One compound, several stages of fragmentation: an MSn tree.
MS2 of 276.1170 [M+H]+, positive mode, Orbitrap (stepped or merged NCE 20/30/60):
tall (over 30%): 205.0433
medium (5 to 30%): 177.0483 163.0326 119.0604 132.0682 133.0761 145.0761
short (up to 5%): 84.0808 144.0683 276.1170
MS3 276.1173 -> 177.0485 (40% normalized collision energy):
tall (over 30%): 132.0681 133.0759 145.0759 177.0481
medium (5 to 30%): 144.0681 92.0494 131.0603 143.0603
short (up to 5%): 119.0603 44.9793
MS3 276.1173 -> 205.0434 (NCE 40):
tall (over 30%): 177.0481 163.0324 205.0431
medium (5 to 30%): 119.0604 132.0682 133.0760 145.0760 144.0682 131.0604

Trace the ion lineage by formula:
C14H18N3OS+ -(C5H9NO)-> C9H9N2S+
C14H18N3OS+ -(C4H9N)-> C10H9N2OS+
1. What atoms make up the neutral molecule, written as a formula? C14H17N3OS
2. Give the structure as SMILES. CC1CN(C(=O)CSc2nc3ccccc3n2C)C1
